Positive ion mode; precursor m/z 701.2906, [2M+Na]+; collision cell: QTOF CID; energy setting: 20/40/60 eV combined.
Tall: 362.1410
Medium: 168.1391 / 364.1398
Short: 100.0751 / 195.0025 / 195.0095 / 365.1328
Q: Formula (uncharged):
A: C17H25NO4S
Q: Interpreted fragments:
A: 195.0095 C7H8NaO3S+; 168.1391 C10H18NO+
Q: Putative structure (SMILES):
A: CC(C1CC1)N(C)C(=O)CCCOc1ccc(S(C)(=O)=O)cc1
